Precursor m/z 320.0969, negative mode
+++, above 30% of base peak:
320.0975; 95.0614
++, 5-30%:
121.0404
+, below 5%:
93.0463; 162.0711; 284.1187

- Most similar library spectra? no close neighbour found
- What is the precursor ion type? [M-H]-
- What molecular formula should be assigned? C16H17ClFN3O
- Which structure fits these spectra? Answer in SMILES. Cc1cc(CC(=O)NCC2(c3ccc(F)cc3Cl)CC2)n[nH]1
- Instrument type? Bruker timsTOF Pro 2
- Collision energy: 20/40/60 eV combined
- Collision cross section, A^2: 170.3
